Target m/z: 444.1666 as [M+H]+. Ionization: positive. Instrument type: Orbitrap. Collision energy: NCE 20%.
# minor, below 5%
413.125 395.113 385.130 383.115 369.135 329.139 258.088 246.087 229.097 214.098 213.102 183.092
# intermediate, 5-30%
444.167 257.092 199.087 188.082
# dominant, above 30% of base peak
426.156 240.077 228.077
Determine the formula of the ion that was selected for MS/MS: C24H22N5O4+. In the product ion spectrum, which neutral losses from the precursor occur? H2O (water) to 426.156. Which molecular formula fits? C24H21N5O4. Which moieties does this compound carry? lactam; secondary amine; benzene ring; pyrimidine. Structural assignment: CC1NC2N(C1=O)c1ccccc1C21CC2C(=O)N(C)C(O1)c1nc3ccccc3c(=O)n12. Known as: Cottoquinazoline F.
